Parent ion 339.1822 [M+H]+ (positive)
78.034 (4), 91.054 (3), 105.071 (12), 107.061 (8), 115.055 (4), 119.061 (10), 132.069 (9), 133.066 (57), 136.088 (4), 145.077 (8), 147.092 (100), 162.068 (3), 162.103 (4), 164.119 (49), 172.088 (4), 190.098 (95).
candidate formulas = C19H22N4O2 (+1.9 ppm), C16H26ClF3N2 (+3.7 ppm), C13H24F2N4O4 (-4.8 ppm); 39 CHNOPSFCl formulas within 10 ppm
formula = C19H22N4O2
groups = alcohol; urea; benzene ring; pyridine; pyrrolidine
smiles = O=C(NC1CCN(c2ccccn2)C1)NC1c2ccccc2CC1O
name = 3-[(1R,2S)-2-hydroxy-2,3-dihydro-1H-inden-1-yl]-1-[1-(pyridin-2-yl)pyrrolidin-3-yl]urea
instrument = Bruker timsTOF Pro 2
collision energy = 40 eV
ccs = 180.1
